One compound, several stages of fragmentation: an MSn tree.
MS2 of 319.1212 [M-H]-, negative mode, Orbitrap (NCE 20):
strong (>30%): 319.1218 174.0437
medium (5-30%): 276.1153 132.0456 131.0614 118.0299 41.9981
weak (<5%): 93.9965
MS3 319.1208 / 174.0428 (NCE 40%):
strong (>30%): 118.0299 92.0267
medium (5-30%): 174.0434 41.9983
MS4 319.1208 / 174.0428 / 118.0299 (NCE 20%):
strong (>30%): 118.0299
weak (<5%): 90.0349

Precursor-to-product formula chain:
C18H15N4O2-, minus C9H9N2 gives C9H6N2O2-, minus C2H2NO gives C7H4NO-
formula	C18H16N4O2
smiles	c1(CNC(=O)Cc2noc3ccccc23)nc2ccccc2n1C
